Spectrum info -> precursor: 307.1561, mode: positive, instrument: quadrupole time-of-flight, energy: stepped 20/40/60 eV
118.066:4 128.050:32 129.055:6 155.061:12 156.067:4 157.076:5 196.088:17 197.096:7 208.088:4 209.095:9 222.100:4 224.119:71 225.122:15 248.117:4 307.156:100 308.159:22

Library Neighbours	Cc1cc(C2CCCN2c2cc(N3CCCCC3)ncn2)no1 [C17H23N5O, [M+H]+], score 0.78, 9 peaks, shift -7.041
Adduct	[M+H]+
Candidate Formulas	C12H23ClF4N2 (+0.8 ppm), C18H18N4O (+2.5 ppm), C12H20F2N4O3 (-5.0 ppm); 28 CHNOPSFCl formulas within 10 ppm
Formula	C18H18N4O
Fragments	224.119 C14H14N3+; 196.088 C12H10N3+; 155.061 C10H7N2+
Smiles	Cc1cc(C2CCCN2c2cncc(-c3ccccc3)n2)no1
